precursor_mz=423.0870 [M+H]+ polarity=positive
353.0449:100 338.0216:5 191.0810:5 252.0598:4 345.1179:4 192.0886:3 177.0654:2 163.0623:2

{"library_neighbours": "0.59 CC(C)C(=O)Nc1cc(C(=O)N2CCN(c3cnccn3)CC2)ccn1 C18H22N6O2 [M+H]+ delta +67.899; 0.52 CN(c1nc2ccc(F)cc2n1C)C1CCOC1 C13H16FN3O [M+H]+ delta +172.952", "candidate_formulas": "C10H18Cl2F2N8O4 (+0.3 ppm), C20H20Cl2N2O4 (-0.7 ppm), C12H11F5N10S (-2.8 ppm), C24H19FO2S2 (-3.1 ppm), C17H20ClFO9 (+4.1 ppm); 143 CHNOPSFCl formulas within 5 ppm", "formula": "C20H20Cl2N2O4", "fragments": "353.0449 C16H15Cl2N2O3+; 192.0886 C10H12N2O2+; 191.0810 C10H11N2O2+", "smiles": "CN1C(=O)C(C)(C)COc2cc(NC(=O)COc3ccc(Cl)cc3Cl)ccc21", "instrument": "Orbitrap ID-X", "collision_energy": "NCE 30%"}
